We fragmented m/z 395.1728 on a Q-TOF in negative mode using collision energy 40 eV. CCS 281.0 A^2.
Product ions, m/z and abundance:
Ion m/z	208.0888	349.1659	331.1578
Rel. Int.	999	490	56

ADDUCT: [M+HCOO]-
FORMULA: C20H22N4O2
PRECURSOR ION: C21H23N4O4-
NEUTRAL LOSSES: CH2O2 (formic acid from the adduct) to 349.1659
SMILES: O=C(NC1CCC(O)CC1)c1cnc2c(cnn2Cc2ccccc2)c1
